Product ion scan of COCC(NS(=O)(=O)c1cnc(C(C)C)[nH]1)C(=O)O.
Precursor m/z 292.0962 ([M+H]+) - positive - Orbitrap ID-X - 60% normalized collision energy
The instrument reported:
191.0485 [15] | 109.0757 [11] <C6H9N2+> | 82.0648 [9] | 74.0597 [17] <C3H8NO+> | 73.0519 [24] <C3H7NO+> | 70.0648 [100] | 67.0288 [11] <C3H3N2+> | 58.0285 [18] <C2H4NO+> | 55.0540 [13] | 44.0493 [10] <C2H6N+> | 43.0541 [18] <C3H7+> | 41.0384 [11] <C3H5+>
